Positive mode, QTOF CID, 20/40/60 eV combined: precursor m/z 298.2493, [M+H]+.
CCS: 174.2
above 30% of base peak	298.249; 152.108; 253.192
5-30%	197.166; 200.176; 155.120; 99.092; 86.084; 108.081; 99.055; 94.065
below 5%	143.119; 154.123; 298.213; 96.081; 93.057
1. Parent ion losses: C2H7N (dimethylamine or ethylamine) to 253.192
2. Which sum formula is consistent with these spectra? C16H31N3O2
3. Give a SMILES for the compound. CCC(C)NC(=O)CN1CC(N(C)C)C2(CCOCC2)C1
4. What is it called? N-(butan-2-yl)-2-[4-(dimethylamino)-8-oxa-2-azaspiro[4.5]decan-2-yl]acetamide
